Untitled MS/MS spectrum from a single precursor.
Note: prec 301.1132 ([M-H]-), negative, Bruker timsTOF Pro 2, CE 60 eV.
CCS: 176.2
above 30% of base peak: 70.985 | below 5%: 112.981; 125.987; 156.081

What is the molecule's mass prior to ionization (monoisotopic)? 302.1201. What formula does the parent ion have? C15H17N4OS-. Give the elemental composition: C15H18N4OS. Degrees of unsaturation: 9. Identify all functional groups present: urea, benzene ring, pyrrolidine. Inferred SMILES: CC1(C)CC(c2ccccc2)N(C(=O)Nc2cnns2)C1. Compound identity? 4,4-dimethyl-2-phenyl-N-(1,2,3-thiadiazol-5-yl)pyrrolidine-1-carboxamide.
